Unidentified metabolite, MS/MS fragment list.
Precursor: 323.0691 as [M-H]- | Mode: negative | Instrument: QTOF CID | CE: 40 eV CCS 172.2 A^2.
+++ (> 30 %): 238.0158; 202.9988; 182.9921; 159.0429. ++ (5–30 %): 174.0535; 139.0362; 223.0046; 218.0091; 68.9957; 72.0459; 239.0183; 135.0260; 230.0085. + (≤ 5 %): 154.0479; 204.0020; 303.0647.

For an [M-H]- ion, the uncharged species has mass 323.0691 + 1.0073 = 324.0764 Da.
How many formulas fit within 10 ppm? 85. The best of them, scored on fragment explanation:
C10H10ClFN10 +0.4 ppm, 93%
C15H17FN2OS2 -0.8 ppm, 93%
C14H13FN2O6 +1.9 ppm, 93%
C12H15F3N2O3S +2.6 ppm, 98%
C8H14F2N8S2 +4.0 ppm, 89%
m/z 68.9957 -> CF3- (from C12H15F3N2O3S); no match within C10H10ClFN10.
Since C12H15F3N2O3S explains more fragment intensity than any rival, it was chosen (+2.6 ppm, RDBE 5).
With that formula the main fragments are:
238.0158 C8H7F3NO2S-, loss of C4H7NO
223.0046 C8H6F3O2S-, loss of C4H8N2O
218.0091 C8H6F2NO2S-, loss of C4H8FNO
202.9988 C8H5F2O2S-, loss of C4H9FN2O
182.9921 C8H4FO2S-, loss of C4H10F2N2O
159.0429 C8H6F3-, loss of C4H8N2O3S
139.0362 C8H5F2-, loss of C4H9FN2O3S
For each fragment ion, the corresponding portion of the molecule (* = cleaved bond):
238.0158 *NS(=O)(=O)c1ccc(CC(F)(F)F)cc1
223.0046 *S(=O)(=O)c1ccc(CC(F)(F)F)cc1
159.0429 *c1ccc(CC(F)(F)F)cc1
It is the C12H15F3N2O3S compound drawn as CNC(=O)CCNS(=O)(=O)c1ccc(CC(F)(F)F)cc1.
